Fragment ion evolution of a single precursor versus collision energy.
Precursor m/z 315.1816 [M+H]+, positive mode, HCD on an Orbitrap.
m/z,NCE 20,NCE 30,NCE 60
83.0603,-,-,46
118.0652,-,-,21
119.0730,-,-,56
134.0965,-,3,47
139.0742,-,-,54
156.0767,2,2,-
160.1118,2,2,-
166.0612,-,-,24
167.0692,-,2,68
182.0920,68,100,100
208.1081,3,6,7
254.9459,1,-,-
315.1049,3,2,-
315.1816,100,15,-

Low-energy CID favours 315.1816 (C17H23N4O2+), whereas high-energy CID favours 182.0920 (C8H12N3O2+).
FRAGMENTS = 182.0920 C8H12N3O2+, 167.0692 C7H9N3O2+, 166.0612 C7H8N3O2+, 139.0742 C6H9N3O+, 134.0965 C9H12N+, 119.0730 C8H9N+, 118.0652 C8H8N+, 83.0603 C4H7N2+
FORMULA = C17H22N4O2
SMILES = COc1cc(OC)nc(N2CCN(c3cccc(C)c3)CC2)n1
NAME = 4,6-dimethoxy-2-[4-(3-methylphenyl)piperazin-1-yl]pyrimidine
